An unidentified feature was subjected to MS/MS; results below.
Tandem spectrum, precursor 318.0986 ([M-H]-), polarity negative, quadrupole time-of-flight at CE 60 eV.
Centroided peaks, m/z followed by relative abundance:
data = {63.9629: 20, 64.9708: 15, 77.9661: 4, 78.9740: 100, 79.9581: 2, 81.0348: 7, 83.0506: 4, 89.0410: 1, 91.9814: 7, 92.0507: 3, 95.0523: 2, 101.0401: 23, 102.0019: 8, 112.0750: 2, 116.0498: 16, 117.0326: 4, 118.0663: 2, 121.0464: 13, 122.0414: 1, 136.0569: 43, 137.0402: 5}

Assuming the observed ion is [M-H]-, M is 318.0986 + 1.0073 = 319.1059 Da.
Accurate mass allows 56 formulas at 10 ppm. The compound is C14H19F2NO3S (+1.6 ppm, 5 rings plus double bonds).
The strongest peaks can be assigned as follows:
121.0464 C8H6F-, loss of C6H12FNO3S
101.0401 C8H5-, loss of C6H13F2NO3S
78.9740 HNO2S-, loss of C14H17F2O
64.9708 HO2S-, loss of C14H17F2NO
63.9629 O2S-, loss of C14H18F2NO
Here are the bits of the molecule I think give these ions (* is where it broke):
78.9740 *NS(*)(=O)=O
The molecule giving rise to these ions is O=S(=O)(Cc1ccc(C(F)F)cc1)NCC1CCCC1O (C14H19F2NO3S).
